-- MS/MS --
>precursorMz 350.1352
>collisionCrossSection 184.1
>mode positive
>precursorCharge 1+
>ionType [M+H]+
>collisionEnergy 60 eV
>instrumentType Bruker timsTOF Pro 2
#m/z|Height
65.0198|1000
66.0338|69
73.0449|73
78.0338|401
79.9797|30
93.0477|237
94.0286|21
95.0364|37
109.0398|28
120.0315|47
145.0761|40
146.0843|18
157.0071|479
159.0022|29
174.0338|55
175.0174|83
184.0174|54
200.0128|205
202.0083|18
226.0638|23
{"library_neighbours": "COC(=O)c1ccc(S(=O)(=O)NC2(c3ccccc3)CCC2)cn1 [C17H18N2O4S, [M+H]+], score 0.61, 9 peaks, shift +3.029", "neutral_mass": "349.1272", "formula": "C14H21F2N3O3S", "fragments": "157.0071 C5H5N2O2S+, 78.0338 C5H4N+, 73.0449 C4H6F+", "smiles": "CC(C)(C)NS(=O)(=O)c1ccc(NC(=O)C(C)(C)C(F)F)nc1"}
